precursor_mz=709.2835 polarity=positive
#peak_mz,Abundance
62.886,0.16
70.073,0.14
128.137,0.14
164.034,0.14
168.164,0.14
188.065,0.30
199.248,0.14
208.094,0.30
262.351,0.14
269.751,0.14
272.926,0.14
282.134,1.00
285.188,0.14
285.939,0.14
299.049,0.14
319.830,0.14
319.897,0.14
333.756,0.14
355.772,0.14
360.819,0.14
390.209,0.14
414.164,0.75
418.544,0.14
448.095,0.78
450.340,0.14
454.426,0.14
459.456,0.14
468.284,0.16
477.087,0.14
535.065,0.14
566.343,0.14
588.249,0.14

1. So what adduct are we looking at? [2M+H]+
2. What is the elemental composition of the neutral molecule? C20H19FN2O3
3. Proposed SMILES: O=C(NC1CC1)c1ccc(C(=O)N2CCOc3ccc(F)cc3C2)cc1
4. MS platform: Bruker timsTOF Pro 2
5. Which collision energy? 20/40/60 eV combined
6. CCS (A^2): 253.9
